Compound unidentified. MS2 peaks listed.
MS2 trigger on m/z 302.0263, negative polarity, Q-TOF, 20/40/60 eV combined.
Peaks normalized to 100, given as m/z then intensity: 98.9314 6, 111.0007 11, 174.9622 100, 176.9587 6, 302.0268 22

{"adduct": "[M-H]-", "formula": "C12H14ClNO4S", "name": "1-(2-chlorobenzenesulfonyl)piperidine-2-carboxylic acid", "smiles": "O=C(O)C1CCCCN1S(=O)(=O)c1ccccc1Cl"}
